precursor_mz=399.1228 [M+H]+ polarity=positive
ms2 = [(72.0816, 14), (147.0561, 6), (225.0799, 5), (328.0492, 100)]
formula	C20H19ClN4O3
fragments	328.0492 C16H11ClN3O3+, 225.0799 C11H14ClN2O+, 147.0561 C8H7N2O+, 72.0816 C4H10N+
groups	amide; benzene ring; pyrrolidine; imidazole; aryl chloride
smiles	O=C(Cn1c(=O)[nH]c2ccccc21)Nc1ccc(Cl)cc1C(=O)N1CCCC1
instrument	Bruker timsTOF Pro 2
collision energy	20 eV
ccs	190.6
